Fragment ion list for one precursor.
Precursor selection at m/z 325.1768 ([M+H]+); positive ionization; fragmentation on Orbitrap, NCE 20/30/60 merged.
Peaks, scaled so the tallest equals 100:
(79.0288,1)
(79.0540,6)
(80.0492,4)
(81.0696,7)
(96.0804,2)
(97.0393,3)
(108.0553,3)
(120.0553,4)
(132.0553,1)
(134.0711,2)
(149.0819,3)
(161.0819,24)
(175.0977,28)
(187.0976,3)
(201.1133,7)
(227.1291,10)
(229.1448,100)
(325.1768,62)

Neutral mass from [M+H]+: 325.1768 - 1.0073 = 324.1695 Da.
We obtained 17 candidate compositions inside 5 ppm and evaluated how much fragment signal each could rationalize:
C9H24N8O3S +1.0 ppm, 68%
C17H20N6O -1.0 ppm, 100%
C12H20F4N6 +3.0 ppm, 64%
C14H21FN6O2 -4.6 ppm, 95%
Formula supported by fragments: C17H20N6O, -1.0 ppm, RDBE 11.
Assign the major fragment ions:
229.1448 C13H17N4+, loss of C4H4N2O
227.1291 C13H15N4+, loss of C4H6N2O
201.1133 C11H13N4+, loss of C6H8N2O
175.0977 C9H11N4+, loss of C8H10N2O
161.0819 C8H9N4+, loss of C9H12N2O
120.0553 C6H6N3+, loss of C11H15N3O
81.0696 C6H9+, loss of C11H12N6O
80.0492 C5H6N+, loss of C12H15N5O
79.0540 C6H7+, loss of C11H14N6O
Each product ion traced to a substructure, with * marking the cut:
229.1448 *CC1CCCN(c2cc(C)nc3ccnn23)C1
227.1291 *CC1CCCN(c2cc(C)nc3ccnn23)C1
120.0553 *c1cc(*)n2nccc2n1
80.0492 *C1CCCN(*)C1
Formula C17H20N6O - structure Cc1cc(N2CCCC(COc3ncccn3)C2)n2nccc2n1.
